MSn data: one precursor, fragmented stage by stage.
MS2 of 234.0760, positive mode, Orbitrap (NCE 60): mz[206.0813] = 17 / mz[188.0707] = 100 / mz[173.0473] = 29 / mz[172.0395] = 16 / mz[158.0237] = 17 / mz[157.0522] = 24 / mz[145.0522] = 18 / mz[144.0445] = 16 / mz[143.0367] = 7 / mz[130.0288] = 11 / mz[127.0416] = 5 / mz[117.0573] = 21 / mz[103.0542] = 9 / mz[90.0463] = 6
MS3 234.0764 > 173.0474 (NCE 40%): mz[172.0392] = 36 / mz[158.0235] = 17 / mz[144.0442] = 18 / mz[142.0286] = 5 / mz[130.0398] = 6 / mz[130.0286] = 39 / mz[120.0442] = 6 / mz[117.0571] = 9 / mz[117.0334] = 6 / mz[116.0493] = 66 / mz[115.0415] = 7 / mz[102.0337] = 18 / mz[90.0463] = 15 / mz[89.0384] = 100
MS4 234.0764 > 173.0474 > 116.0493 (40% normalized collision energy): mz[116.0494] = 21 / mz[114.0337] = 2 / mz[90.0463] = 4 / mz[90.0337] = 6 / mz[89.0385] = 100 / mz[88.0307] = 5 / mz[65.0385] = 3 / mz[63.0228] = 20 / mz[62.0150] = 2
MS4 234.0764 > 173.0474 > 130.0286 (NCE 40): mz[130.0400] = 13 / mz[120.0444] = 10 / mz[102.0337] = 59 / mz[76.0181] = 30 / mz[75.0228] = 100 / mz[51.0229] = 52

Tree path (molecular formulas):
C12H12NO4+ -(C2H5O2)-> C10H7NO2+ -(C2H3O)-> C8H4NO+
{"adduct": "[M+H]+", "formula": "C12H11NO4", "smiles": "COc1cc2ccc(C(=O)O)nc2cc1OC"}
